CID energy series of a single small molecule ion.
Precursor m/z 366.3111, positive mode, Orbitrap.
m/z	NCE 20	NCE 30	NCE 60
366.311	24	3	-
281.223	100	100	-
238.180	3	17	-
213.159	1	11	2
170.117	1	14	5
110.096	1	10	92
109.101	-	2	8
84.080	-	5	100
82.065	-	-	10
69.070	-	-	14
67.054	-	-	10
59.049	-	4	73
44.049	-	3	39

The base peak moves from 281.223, C16H29N2O2+, at the lowest energy to 84.080, C5H10N+, at the highest.
Question: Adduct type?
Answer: [M+H]+
Question: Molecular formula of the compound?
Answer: C21H39N3O2
Question: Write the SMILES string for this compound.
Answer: CCC(OC1CCCC1)C(=O)NCC1(N2CCCCC2)CCN(C)CC1
